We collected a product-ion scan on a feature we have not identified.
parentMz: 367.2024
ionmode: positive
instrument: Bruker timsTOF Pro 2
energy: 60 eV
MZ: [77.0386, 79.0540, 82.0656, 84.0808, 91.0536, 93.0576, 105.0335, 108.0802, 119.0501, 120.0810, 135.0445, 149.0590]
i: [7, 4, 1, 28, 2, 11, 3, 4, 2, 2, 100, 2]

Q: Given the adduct [M+H]+, what is the neutral mass? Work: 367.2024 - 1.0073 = 366.1951 Da.
52 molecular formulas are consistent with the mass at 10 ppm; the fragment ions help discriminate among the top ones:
C15H26N8OS +0.3 ppm, 100%
C19H27FN2O4 -1.0 ppm, 100%
C22H26N2O3 +2.1 ppm, 100%
C17H27ClN6O +4.5 ppm, 100%
Equal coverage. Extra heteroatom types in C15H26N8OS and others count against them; C22H26N2O3 stands (+2.1 ppm, RDBE 11).
Interpreting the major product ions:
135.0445 C8H7O2+, loss of C14H20N2O; methylenedioxybenzyl or methoxybenzoyl
108.0802 C7H10N+, loss of C15H17NO3
105.0335 C7H5O+, loss of C15H22N2O2
93.0576 C6H7N+, loss of C16H20NO3
84.0808 C5H10N+, loss of C17H17NO3; tetrahydropyridinium (piperidine type)
79.0540 C6H7+, loss of C16H20N2O3
77.0386 C6H5+, loss of C16H22N2O3; phenyl
Structural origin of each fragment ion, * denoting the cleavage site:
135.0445 *Cc1ccc2c(c1)OCO2
108.0802 *N(C)c1ccccc1
93.0576 *N(*)c1ccccc1
84.0808 *C1CCN(*)CC1
Assigned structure CN(c1ccccc1)C1CCN(C(=O)CCc2ccc3c(c2)OCO3)CC1; molecular formula C22H26N2O3.
